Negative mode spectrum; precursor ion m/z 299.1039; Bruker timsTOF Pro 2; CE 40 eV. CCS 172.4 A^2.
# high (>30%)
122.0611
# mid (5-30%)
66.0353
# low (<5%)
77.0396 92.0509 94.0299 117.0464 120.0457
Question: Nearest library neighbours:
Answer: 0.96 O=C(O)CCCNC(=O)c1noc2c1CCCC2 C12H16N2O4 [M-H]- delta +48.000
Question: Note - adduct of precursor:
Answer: [M-H]-
Question: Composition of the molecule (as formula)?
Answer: C16H16N2O4
Question: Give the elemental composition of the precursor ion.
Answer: C16H15N2O4-
Question: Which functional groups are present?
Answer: carboxylic acid; amide; benzene ring
Question: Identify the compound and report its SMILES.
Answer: O=C(O)CN(C(=O)c1noc2c1CCCC2)c1ccccc1
